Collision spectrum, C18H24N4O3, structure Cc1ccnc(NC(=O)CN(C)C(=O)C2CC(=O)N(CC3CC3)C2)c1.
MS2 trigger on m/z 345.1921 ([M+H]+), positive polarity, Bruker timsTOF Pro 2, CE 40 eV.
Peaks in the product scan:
96.081 27 <C6H10N+>
109.076 100 <C6H9N2+>
124.112 11 <C8H14N+>
126.055 21 <C6H8NO2+>
138.092 12 <C8H12NO+>
149.072 24 <C8H9N2O+>
155.082 33 <C7H11N2O2+>
209.128 23 <C11H17N2O2+>
